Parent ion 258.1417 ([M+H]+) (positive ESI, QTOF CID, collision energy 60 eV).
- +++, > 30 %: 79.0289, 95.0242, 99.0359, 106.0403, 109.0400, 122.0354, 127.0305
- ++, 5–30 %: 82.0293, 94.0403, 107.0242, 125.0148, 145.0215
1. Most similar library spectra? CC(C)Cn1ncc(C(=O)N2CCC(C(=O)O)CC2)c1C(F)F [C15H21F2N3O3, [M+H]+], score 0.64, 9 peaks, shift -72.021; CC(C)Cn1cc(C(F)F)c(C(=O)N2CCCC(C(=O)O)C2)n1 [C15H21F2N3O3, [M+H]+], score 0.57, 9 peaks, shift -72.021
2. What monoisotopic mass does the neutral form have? 257.1340
3. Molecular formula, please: C12H17F2N3O
4. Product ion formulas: 127.0305 C5H4FN2O+; 122.0354 C5H4N3O+; 109.0400 C5H5N2O+; 106.0403 C5H4N3+; 95.0242 C4H3N2O+
5. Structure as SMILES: O=C(c1c[nH]nc1C(F)F)N1CCCCCCC1
